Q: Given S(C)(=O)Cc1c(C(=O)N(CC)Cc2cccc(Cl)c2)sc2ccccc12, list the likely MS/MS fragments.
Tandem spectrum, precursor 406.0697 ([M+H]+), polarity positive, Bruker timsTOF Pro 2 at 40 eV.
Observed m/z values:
125.016 ... 100, 147.027 ... 13, 175.022 ... 69, 216.049 ... 9, 250.045 ... 19
342.072 ... 28
CCS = 186.8
